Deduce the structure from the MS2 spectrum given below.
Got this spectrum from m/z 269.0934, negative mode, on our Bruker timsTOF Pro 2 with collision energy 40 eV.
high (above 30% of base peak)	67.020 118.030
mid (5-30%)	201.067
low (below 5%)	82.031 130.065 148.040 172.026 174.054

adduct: [M-H]-
neutral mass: 270.1004
fragments: 201.067 C11H9N2O2-, 118.030 C7H4NO-, 67.020 C4H3O-
formula: C15H14N2O3
rdbe: 10
smiles: C(=O)(Nc1ccc(C(=O)NC2CC2)cc1)c1ccco1
name: N-[4-(cyclopropylcarbamoyl)phenyl]furan-2-carboxamide
